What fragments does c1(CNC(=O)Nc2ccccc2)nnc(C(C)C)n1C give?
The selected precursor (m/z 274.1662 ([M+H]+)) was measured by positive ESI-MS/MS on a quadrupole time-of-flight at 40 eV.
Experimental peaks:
77.039 23 C6H5+
82.065 26
84.081 148
92.050 24 C6H6N+
94.065 47 C6H8N+
95.073 61
108.081 53
110.072 24 C5H8N3+
110.097 29
111.079 42
126.103 223 C6H12N3+
138.103 999 C7H12N3+
155.129 38 C7H15N4+
166.085 20 C7H10N4O+
181.109 258 C8H13N4O+
